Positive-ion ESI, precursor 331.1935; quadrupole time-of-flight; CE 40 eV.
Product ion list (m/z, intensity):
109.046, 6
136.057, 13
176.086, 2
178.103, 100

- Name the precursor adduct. [M+H]+
- If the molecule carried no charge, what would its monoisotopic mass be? 330.1856
- Precursor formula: C18H24FN4O+
- Propose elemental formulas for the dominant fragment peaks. 178.103 C11H13FN+; 136.057 C8H7FN+; 109.046 C7H6F+
- What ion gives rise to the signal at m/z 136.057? C8H7FN+
- From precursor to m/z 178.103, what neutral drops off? C7H11N3O
- Characteristic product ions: 109.046 = fluorobenzyl
- Deduce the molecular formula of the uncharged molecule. C18H23FN4O
- How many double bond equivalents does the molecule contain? 9
- Groups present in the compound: alcohol, secondary amine, aniline nitrogen, benzene ring, pyrrolidine, pyrazole, aryl fluoride
- Suggested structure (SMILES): c1(N2CCCC2)cccc(F)c1CNC1CC(O)C1n1cccn1
